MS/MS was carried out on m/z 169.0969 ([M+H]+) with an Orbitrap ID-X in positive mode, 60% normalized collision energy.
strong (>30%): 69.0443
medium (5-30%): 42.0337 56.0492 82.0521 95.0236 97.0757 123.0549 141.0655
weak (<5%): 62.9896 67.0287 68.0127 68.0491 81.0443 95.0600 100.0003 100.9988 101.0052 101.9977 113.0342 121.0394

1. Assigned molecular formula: C8H12N2O2
2. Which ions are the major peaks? 123.0549 C6H7N2O+, 97.0757 C5H9N2+, 69.0443 C3H5N2+
3. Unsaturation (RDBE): 4
4. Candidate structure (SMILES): CCc1c(C(=O)O)cnn1CC
